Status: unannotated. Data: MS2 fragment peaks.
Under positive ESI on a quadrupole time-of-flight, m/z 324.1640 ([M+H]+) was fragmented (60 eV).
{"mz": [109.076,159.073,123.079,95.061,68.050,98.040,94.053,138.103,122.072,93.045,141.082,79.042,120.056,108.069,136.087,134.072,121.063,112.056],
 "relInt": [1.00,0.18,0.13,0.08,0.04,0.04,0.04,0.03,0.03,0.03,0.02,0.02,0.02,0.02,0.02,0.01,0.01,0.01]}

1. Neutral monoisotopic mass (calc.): 323.1558
2. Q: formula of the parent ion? C15H20F2N5O+
3. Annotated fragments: 159.073 C7H9F2N2+, 109.076 C6H9N2+, 95.061 C5H7N2+
4. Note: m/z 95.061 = C5H7N2+
5. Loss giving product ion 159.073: C8H11N3O
6. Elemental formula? C15H19F2N5O
7. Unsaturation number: 8
8. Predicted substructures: amide, aniline nitrogen, pyridine, pyrazole
9. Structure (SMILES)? Cc1nn(C(F)F)c(C)c1CC(=O)Nc1cccnc1N(C)C
10. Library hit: 2-[1-(difluoromethyl)-3,5-dimethyl-1H-pyrazol-4-yl]-N-[2-(dimethylamino)pyridin-3-yl]acetamide
